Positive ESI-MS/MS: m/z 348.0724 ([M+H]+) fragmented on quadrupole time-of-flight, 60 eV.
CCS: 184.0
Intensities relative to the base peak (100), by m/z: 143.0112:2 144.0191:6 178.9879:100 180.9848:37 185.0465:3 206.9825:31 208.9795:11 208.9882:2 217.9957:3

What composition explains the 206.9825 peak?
C8H3ClF3O+
Seeing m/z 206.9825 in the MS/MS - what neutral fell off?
C6H11N3O
Which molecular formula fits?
C14H13ClF3N3O2
Number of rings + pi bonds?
8
Candidate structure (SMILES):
COCCn1cc(NC(=O)c2cc(Cl)cc(C(F)(F)F)c2)cn1
State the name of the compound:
3-chloro-N-[1-(2-methoxyethyl)-1H-pyrazol-4-yl]-5-(trifluoromethyl)benzamide
